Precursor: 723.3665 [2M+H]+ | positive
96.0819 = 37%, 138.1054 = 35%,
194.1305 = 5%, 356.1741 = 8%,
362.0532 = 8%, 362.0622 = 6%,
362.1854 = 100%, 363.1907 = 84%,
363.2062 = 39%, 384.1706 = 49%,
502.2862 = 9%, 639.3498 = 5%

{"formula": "C22H23N3O2", "fragments": "362.1854 C22H24N3O2+; 194.1305 C10H16N3O+; 96.0819 C6H10N+", "smiles": "CCc1nnc(C23CCC2CCN3C(=O)Cc2cccc3ccccc23)o1", "name": "rac-1-[(1R,5R)-1-(5-ethyl-1,3,4-oxadiazol-2-yl)-2-azabicyclo[3.2.0]heptan-2-yl]-2-(naphthalen-1-yl)ethan-1-one", "instrument": "Bruker timsTOF Pro 2", "collision_energy": "20/40/60 eV combined", "ccs": "251.5"}
